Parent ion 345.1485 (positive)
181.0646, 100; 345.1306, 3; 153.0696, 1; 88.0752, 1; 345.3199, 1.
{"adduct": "[M+H]+", "formula": "C23H20O3", "fragments": "181.0646 C13H9O+", "name": "2-(4-ethylphenyl)-2-oxoethyl [1,1'-biphenyl]-2-carboxylate", "smiles": "c1cccc(C(=O)OCC(=O)c2ccc(CC)cc2)c1-c1ccccc1", "instrument": "Orbitrap ID-X", "collision_energy": "NCE 20"}
